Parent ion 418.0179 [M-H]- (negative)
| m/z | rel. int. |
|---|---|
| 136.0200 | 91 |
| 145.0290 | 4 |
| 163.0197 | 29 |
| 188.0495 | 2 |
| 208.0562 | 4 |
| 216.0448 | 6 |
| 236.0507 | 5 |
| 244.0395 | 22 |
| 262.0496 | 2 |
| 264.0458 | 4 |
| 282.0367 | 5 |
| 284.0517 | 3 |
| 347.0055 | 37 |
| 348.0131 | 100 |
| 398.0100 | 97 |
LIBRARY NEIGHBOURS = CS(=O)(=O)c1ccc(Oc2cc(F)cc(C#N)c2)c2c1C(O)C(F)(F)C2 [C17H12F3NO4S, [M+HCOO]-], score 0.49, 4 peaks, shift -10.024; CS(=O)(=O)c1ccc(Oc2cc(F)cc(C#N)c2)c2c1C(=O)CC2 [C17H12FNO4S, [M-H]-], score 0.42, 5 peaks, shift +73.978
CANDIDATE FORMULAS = C17H10F5NO4S (+0.3 ppm), C22H10FNO5S (-2.9 ppm), C17H9Cl2F2N7 (-3.1 ppm); 129 CHNOPSFCl formulas within 5 ppm
FORMULA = C17H10F5NO4S
RDBE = 11
CLASS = Ethers
NAME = (Rac)-PT2399
SMILES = N#Cc1cc(F)cc(Oc2ccc(S(=O)(=O)C(F)F)c3c2CC(F)(F)C3O)c1
INSTRUMENT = Orbitrap ID-X
COLLISION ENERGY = NCE 15/20/60 merged
